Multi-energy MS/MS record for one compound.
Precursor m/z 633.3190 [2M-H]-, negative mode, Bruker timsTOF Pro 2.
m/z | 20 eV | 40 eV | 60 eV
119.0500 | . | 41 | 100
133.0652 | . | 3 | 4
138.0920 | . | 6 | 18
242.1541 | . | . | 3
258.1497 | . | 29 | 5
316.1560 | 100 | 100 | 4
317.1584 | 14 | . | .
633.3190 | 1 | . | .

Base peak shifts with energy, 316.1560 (C18H22NO4-) first, then 119.0500 (C8H7O-) at the top of the ramp.
Fragment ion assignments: 316.1560 C18H22NO4-; 258.1497 C16H20NO2-; 138.0920 C8H12NO-; 119.0500 C8H7O-
Neutral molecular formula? C18H23NO4
Structure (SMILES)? CC(NC(=O)C1CCC=CCC1)c1ccc(OCC(=O)O)cc1
